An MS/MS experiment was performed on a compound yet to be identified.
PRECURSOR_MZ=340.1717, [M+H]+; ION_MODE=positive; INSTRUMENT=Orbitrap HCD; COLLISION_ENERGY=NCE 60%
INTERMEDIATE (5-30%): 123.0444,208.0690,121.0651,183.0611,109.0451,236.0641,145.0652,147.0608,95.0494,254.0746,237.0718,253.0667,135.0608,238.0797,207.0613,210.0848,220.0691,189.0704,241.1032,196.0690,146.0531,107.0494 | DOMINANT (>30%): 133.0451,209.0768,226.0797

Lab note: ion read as [M+H]+, so M = 340.1717 - 1.0073 = 339.1644 Da.
Entry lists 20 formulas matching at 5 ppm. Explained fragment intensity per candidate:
C18H23F2NO3 -0.5 ppm, 51%
C12H24F2N5O2P +2.5 ppm, 43%
C15H30ClNO3S +2.7 ppm, 48%
C21H22FNO2 +2.8 ppm, 100%
C14H30NO4PS +3.3 ppm, 50%
Best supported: C21H22FNO2, mass error +2.8 ppm, RDBE 11.
Sub-formulas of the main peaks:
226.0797 C15H11FO+, loss of C6H12NO
209.0768 C15H10F+, loss of C6H13NO2
208.0690 C15H9F+, loss of C6H14NO2
183.0611 C13H8F+, loss of C8H15NO2
133.0451 C9H6F+, loss of C12H17NO2
123.0444 C7H7O2+, loss of C14H16FN
121.0651 C8H9O+, loss of C13H14FNO
ID: C1CCN(CC2=C(c3ccc(F)cc3)c3cc(OC)ccc3OC2)C1  FORMULA: C21H22FNO2
